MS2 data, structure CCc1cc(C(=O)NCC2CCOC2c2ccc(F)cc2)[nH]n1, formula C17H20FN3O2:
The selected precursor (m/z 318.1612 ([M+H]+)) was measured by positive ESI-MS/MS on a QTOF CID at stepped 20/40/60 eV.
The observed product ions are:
m/z: 161.076, 152.082, 146.053, 140.082, 123.056
Rel. Int.: 4, 26, 6, 2, 100
